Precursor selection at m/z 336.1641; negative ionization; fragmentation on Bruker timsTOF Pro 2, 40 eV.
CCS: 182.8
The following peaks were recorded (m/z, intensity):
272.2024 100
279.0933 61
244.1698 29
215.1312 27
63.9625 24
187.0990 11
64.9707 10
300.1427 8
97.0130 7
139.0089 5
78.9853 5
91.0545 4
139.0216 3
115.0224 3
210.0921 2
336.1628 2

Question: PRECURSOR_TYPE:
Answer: [M-H]-
Question: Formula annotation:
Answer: C18H27NO3S
Question: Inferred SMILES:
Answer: Cc1cccc(C(NC(=O)C2CCS(=O)(=O)CC2)C(C)(C)C)c1
